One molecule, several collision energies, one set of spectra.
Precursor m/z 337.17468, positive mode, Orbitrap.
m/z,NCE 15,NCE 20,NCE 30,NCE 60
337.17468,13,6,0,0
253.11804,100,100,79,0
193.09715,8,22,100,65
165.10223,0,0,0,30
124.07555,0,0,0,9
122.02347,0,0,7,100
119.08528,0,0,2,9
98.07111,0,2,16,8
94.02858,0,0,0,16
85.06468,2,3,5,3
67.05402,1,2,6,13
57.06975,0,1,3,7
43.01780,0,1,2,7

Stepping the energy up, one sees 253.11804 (C12H17N2O4+) lose its lead to 122.02347 (C6H4NO2+).
1. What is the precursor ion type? [M+H]+
2. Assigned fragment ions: 253.11804 C12H17N2O4+; 193.09715 C10H13N2O2+; 165.10223 C9H13N2O+; 122.02347 C6H4NO2+; 94.02858 C5H4NO+; 67.05402 C5H7+
3. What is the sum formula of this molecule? C17H24N2O5
4. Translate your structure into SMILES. COC(=O)C(NC(=O)c1ccnc(OC2CCOCC2)c1)C(C)C
